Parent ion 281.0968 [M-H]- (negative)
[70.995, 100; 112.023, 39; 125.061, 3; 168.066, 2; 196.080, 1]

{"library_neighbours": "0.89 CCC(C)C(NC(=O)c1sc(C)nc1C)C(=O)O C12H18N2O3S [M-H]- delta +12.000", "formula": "C13H18N2O3S", "fragments": "125.061 C7H9O2-, 112.023 C5H6NS-", "groups": "carboxylic acid; amide; thiazole", "smiles": "OC(=O)C1(NC(=O)c2sc(C)nc2C)CCCCC1", "instrument": "Bruker timsTOF Pro 2", "collision_energy": "40 eV", "ccs": "169.3"}
